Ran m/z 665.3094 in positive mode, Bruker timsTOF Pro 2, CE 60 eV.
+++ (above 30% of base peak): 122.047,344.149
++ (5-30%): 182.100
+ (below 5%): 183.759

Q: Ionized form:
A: [2M+Na]+
Q: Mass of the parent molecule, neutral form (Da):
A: 321.1590
Q: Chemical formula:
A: C18H19N5O
Q: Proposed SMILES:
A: NC1CN(C(=O)Cn2nnc3ccccc32)CC1c1ccccc1
Q: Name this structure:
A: rac-1-[(3R,4S)-3-amino-4-phenylpyrrolidin-1-yl]-2-(1H-1,2,3-benzotriazol-1-yl)ethan-1-one
